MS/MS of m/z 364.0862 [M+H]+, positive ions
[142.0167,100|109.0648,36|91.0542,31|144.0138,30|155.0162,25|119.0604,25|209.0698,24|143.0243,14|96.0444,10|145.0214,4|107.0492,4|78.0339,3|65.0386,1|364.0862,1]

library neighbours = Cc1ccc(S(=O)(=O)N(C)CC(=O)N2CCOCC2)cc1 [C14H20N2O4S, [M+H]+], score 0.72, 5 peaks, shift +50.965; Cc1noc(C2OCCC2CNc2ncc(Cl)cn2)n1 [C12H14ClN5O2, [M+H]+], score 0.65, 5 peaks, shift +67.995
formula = C18H13N5O2S
fragments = 155.0162 C7H7O2S+, 91.0542 C7H7+
rdbe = 15
instrument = Orbitrap ID-X
collision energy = NCE 30
